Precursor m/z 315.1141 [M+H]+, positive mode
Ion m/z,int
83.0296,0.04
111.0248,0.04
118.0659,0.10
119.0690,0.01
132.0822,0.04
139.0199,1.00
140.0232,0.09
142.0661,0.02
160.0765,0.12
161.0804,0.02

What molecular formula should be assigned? C17H15FN2O3. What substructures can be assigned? amide; lactam; phenol; benzene ring; aryl fluoride. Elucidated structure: O=C1CC(CNC(=O)c2ccc(O)cc2F)c2ccccc2N1. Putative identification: 2-fluoro-4-hydroxy-N-[(2-oxo-1,2,3,4-tetrahydroquinolin-4-yl)methyl]benzamide. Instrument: Bruker timsTOF Pro 2. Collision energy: 40 eV. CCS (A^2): 170.6.
